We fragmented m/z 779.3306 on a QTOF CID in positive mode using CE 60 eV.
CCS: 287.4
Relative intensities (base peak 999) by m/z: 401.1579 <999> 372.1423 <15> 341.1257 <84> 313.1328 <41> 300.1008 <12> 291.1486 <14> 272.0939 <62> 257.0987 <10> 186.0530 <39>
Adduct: [2M+Na]+
Neutral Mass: 378.1692
Precursor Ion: C42H44N8NaO6+
Fragments: 401.1579 C21H22N4NaO3+; 186.0530 C9H9NNaO2+
Formula: C21H22N4O3
Rdbe: 13
Groups: ester; amide; methoxy; benzene ring
Smiles: c1cc(C)cc(-n2cc(C(=O)N(c3ccccc3)C(CC)C(=O)OC)nn2)c1
Name: methyl 2-{1-[1-(3-methylphenyl)-1H-1,2,3-triazol-4-yl]-N-phenylformamido}butanoate
